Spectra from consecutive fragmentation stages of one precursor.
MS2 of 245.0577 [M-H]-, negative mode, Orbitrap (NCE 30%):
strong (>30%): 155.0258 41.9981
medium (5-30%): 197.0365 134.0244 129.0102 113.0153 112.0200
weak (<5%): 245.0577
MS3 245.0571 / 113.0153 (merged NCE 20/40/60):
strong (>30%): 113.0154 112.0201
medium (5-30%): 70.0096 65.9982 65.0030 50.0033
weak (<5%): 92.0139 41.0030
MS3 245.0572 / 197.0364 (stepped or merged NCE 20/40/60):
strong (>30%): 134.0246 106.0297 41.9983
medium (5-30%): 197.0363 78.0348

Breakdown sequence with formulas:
C9H10FN2O5-, minus C5H8O4 gives C4H2FN2O-
C9H10FN2O5-, minus CH4O2 gives C8H6FN2O3-
Anyone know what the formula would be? C9H11FN2O5
What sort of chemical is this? Pyrimidine 2-deoxyribonucleosides
Putative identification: floxuridine
Report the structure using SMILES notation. c1(=O)[nH]c(=O)n(C2CC(O)C(CO)O2)cc1F
